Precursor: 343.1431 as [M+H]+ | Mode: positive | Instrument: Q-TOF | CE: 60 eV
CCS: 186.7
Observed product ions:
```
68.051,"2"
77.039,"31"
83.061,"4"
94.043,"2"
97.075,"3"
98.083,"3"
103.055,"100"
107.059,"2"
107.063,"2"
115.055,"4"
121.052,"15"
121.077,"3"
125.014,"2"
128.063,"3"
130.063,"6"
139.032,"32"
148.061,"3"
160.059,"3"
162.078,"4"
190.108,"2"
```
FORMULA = C17H19ClN6
PRECURSOR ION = C17H20ClN6+
SMILES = Clc1ccccc1CCN1CCN(c2ccc3nncn3n2)CC1
